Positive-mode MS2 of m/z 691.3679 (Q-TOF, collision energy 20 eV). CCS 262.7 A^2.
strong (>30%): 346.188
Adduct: [2M+H]+
Neutral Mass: 345.1801
Formula: C17H23N5O3
Precursor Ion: C34H47N10O6+
Fragments: 346.188 C17H24N5O3+
